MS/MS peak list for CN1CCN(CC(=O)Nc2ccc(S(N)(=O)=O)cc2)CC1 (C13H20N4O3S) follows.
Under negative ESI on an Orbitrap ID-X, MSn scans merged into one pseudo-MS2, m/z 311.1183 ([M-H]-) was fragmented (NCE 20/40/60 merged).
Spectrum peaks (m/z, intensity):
41.998 182 CNO-
63.962 41 O2S-
77.965 158 NO2S-
78.973 194 HNO2S-
79.981 66 H2NO2S-
91.043 56 C6H5N-
92.051 417 C6H6N-
118.030 169 C7H4NO-
131.038 36 C8H5NO-
132.045 60 C8H6NO-
171.023 127 C6H7N2O2S-
181.991 184 C7H4NO3S-
211.018 96 C8H7N2O3S-
232.146 266 C13H18N3O-
311.118 999 C13H19N4O3S-
